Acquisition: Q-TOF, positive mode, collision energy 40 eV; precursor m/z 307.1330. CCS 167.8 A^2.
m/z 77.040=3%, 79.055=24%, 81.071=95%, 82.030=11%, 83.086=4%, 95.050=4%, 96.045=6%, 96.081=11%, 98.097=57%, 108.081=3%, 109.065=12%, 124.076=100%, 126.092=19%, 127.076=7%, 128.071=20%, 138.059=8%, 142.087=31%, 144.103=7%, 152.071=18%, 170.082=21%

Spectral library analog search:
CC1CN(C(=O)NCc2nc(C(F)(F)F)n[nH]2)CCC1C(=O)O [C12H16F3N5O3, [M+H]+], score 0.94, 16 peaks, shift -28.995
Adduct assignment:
[M+H]+
What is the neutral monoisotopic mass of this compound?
306.1249
Empirical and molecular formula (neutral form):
C12H22N2O5S
Label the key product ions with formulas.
124.076 C7H10NO+; 98.097 C6H12N+; 81.071 C6H9+
SMILES:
CC1CN(C(=O)NCC(C)S(C)(=O)=O)CCC1C(=O)O
What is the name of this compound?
1-[(2-methanesulfonylpropyl)carbamoyl]-3-methylpiperidine-4-carboxylic acid
